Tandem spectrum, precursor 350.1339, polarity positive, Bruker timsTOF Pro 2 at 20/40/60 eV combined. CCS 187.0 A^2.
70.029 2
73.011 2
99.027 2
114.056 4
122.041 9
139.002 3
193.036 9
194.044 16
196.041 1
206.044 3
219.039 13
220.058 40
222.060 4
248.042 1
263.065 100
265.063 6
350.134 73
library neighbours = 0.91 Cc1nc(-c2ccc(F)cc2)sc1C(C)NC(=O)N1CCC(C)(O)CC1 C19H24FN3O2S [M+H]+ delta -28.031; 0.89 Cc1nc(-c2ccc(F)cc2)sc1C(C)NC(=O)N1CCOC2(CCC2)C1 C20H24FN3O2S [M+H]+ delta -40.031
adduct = [M+H]+
neutral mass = 349.1260
candidate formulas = C11H26Cl2FN5S (-1.1 ppm), C17H20FN3O2S (+1.7 ppm), C16H22ClF2NO3 (+2.9 ppm), C11H23Cl2F2N5O (+5.3 ppm); 78 CHNOPSFCl formulas within 10 ppm
formula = C17H20FN3O2S
fragments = 263.065 C13H12FN2OS+; 219.039 C11H8FN2S+; 194.044 C10H9FNS+; 193.036 C10H8FNS+; 114.056 C5H8NO2+
rdbe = 9
smiles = N(C(=O)N1CCOCC1)C(C)c1sc(-c2ccc(F)cc2)nc1C
